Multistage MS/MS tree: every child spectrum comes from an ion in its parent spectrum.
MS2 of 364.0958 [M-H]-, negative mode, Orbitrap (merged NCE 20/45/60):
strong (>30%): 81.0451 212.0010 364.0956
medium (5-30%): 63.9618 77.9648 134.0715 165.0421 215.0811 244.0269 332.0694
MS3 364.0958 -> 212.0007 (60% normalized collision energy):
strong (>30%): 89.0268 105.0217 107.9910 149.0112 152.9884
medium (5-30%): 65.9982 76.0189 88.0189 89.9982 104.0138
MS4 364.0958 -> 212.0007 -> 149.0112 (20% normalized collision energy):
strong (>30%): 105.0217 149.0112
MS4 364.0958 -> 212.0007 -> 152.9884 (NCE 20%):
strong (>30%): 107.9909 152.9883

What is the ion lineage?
C16H18N3O5S- -(C8H12N2O)-> C8H6NO4S-
Question: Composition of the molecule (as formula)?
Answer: C16H19N3O5S
Question: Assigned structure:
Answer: O=S(=O)(NC1CCn2nccc2C1)c1cc(C(=O)OC)ccc1OC
